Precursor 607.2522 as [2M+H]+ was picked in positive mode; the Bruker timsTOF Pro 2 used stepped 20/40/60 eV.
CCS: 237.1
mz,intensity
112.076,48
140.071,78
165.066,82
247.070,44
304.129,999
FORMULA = C15H17N3O4
PRECURSOR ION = C30H35N6O8+
RDBE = 9
SMILES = CCN1CC(C(=O)Nc2ccc3c(c2)oc(=O)n3C)CC1=O
